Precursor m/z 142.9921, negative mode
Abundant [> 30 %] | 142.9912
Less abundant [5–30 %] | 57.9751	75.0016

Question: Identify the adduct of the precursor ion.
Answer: [M-H]-
Question: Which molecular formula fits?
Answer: C4H4N2O2S
Question: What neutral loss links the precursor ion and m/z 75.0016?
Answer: C3O2
Question: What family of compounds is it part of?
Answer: Diazines
Question: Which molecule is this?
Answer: 2-THIOBARBITURIC ACID
Question: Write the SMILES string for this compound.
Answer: O=C1CC(=O)NC(S)=N1
Question: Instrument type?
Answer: Orbitrap ID-X
Question: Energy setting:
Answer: NCE 20%
